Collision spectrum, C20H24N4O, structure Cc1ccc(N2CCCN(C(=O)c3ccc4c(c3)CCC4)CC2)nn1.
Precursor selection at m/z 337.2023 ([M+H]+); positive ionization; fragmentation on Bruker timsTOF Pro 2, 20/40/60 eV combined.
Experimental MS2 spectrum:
[91.054,0.10] [C7H7+], [115.055,0.24] [C9H7+], [117.070,0.34] [C9H9+], [145.065,1.00] [C10H9O+], [337.203,0.66] [C20H25N4O+]
